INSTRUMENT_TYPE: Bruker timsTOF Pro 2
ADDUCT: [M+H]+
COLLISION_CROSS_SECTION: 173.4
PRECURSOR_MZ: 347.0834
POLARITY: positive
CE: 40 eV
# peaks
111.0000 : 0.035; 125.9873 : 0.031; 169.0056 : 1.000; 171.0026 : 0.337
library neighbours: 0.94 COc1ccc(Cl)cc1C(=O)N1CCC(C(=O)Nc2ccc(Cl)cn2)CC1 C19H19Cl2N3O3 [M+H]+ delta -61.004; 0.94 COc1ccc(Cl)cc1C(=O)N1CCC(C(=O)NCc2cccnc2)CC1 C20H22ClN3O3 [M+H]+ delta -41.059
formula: C14H19ClN2O4S
precursor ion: C14H20ClN2O4S+
rdbe: 6
groups: amide, methoxy, sulfonamide, benzene ring, piperidine, aryl chloride
smiles: COc1cc(Cl)ccc1C(=O)N1CCCC(CS(N)(=O)=O)C1
